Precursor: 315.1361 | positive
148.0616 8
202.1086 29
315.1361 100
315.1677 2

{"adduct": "[M+H]+", "neutral_mass": "314.1291", "formula": "C15H15FN6O", "fragments": "202.1086 C10H12N5+; 148.0616 C6H6N5+", "groups": "pyridine; pyrrolidine; imidazole; pyrimidine; aryl fluoride", "smiles": "Fc1ccc(OCC2CCN(c3ncnc4nc[nH]c34)C2)nc1", "instrument": "Orbitrap ID-X", "collision_energy": "20% (normalized)"}
